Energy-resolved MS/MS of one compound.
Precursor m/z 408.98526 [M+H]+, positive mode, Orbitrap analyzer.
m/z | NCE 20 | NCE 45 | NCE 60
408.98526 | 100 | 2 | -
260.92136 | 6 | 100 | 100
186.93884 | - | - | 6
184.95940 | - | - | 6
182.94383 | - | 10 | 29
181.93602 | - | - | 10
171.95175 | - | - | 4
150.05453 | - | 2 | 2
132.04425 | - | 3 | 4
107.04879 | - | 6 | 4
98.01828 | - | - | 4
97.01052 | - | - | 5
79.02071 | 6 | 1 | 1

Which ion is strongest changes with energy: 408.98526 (C16H14BrN2O4S+) at the low end, 260.92136 (C8H6BrO3S+) at the high end.
fragments: 260.92136 C8H6BrO3S+, 182.94383 C7H4BrO+
formula: C16H13BrN2O4S
smiles: Brc1ccc(S(C)(=O)=O)cc1C(=O)Nc1ccc2c(c1)C(=O)NC2
